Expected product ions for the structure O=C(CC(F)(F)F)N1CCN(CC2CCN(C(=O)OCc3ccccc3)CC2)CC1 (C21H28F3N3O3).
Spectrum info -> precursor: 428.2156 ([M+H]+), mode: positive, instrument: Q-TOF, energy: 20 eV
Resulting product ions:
91.0546  100 C7H7+; 96.0811  8 C6H10N+; 188.1438  49 C13H18N+; 292.1638  8 C13H21F3N3O+; 336.1536  14 C14H21F3N3O3+; 384.2264  12 C20H29F3N3O+; 428.2163  66 C21H29F3N3O3+
